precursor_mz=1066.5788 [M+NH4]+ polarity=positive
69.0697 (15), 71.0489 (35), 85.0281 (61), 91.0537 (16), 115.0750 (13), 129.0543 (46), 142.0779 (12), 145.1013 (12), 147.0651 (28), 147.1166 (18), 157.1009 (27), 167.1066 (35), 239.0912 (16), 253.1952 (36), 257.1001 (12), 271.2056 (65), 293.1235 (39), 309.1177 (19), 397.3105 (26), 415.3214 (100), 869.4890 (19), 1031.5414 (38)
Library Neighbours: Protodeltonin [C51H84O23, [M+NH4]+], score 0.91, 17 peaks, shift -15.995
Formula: C51H84O22
Diagnostic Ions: 69.0697 = prenyl cation
Smiles: CC(CCC1(O)OC2CC3C4CC=C5CC(OC6OC(CO)C(OC7OC(C)C(O)C(O)C7O)C(O)C6OC6OC(C)C(O)C(O)C6O)CCC5(C)C4CCC3(C)C2C1C)COC1OC(CO)C(O)C(O)C1O
Reported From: Tribulus terrestris, Trigonella foenum-graecum, Asparagus officinalis, Dioscorea collettii and others
Instrument: Orbitrap ID-X, MSn scans merged into one pseudo-MS2
Collision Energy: merged NCE 15/20/40/60
